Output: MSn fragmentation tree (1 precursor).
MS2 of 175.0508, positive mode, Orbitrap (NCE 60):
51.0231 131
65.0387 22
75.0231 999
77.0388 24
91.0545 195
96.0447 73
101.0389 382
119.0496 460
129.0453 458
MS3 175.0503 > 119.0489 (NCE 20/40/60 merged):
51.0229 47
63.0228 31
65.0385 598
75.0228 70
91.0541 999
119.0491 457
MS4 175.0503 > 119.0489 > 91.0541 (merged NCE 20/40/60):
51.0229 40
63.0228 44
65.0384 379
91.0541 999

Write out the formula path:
C9H7N2O2+ -(CN2O)-> C8H7O+ -(CO)-> C7H7+
By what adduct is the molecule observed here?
[M+H]+
Which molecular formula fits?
C9H6N2O2
Best-matching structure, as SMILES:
O=C(O)c1cc2ccccc2nn1
Identity:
cinnoline-3-carboxylic acid
